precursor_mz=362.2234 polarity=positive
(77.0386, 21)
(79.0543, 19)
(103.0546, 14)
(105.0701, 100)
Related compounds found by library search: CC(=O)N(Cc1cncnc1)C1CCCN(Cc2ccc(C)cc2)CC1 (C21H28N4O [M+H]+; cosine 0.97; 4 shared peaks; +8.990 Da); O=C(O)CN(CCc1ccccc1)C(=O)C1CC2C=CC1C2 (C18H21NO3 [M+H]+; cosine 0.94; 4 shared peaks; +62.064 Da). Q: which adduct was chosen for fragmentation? [M+H]+. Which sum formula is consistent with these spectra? C23H27N3O. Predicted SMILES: Cc1ccccc1CN1CCCN(C(=O)CCc2ccc(C#N)cc2)CC1. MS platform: Bruker timsTOF Pro 2. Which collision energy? 60 eV. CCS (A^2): 184.2.
